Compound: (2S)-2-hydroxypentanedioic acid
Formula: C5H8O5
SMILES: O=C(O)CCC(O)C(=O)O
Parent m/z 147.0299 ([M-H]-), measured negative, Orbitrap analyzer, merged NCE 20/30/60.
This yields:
Tall (30-100%) | 57.034	85.029	129.019
Medium (5-30%) | 101.024	103.040	147.029
Short (0-5%) | 44.998
